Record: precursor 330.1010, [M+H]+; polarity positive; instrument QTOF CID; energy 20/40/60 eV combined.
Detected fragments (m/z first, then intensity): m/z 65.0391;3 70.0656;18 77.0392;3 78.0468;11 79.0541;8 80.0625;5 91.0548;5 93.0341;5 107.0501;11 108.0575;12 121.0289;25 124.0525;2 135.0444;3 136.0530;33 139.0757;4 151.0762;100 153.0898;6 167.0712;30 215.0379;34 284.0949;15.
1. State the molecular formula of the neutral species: C14H19NO6S
2. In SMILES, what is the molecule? COc1cc(C)c(S(=O)(=O)N2CCCC2C(=O)O)cc1OC
